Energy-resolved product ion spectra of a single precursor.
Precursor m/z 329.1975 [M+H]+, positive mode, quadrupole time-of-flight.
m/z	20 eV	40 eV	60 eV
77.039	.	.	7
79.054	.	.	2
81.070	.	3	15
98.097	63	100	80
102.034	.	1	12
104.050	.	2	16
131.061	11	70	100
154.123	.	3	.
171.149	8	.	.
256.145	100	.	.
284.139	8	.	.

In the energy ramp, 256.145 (C15H18N3O+) starts as the base peak and 131.061 (C8H7N2+) ends as it.
Q: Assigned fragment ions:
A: 256.145 C15H18N3O+, 131.061 C8H7N2+, 104.050 C7H6N+, 102.034 C7H4N+, 98.097 C6H12N+, 81.070 C6H9+
Q: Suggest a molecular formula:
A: C18H24N4O2
Q: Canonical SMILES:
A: CCNC(=O)C1(NC(=O)CNc2ccc(C#N)cc2)CCCCC1
